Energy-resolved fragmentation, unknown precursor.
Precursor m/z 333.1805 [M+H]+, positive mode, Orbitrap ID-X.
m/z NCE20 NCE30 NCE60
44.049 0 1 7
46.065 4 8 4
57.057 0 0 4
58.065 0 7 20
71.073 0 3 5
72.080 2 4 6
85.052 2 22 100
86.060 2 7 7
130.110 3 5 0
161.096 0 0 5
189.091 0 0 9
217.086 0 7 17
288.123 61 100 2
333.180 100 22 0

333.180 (C18H25N2O4+) rules the low-energy spectrum, and 85.052 (C4H7NO+) rules the high-energy one.
formula	C18H24N2O4
smiles	Cc1c(C)c2ccc(OCC(=O)NCCN(C)C)c(C)c2oc1=O
